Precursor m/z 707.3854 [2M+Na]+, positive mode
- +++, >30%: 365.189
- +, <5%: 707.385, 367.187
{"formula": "C17H30N2O3S", "instrument": "Bruker timsTOF Pro 2", "collision_energy": "stepped 20/40/60 eV", "ccs": "267.2"}
